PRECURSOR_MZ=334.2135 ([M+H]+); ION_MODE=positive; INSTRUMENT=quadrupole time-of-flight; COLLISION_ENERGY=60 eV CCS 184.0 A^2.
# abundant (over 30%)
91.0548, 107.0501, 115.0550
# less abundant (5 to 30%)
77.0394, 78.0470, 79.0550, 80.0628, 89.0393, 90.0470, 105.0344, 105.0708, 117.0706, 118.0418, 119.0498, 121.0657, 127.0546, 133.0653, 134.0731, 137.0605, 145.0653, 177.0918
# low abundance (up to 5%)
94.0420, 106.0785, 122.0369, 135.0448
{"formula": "C18H27N3O3", "rdbe": "7", "groups": "methoxy; tertiary amine; urea; benzene ring; piperazine", "smiles": "COc1ccc(CN2CCN(C(=O)N(C)C)CC2)cc1OC1CC1", "name": "4-[(3-cyclopropoxy-4-methoxyphenyl)methyl]-N,N-dimethylpiperazine-1-carboxamide"}
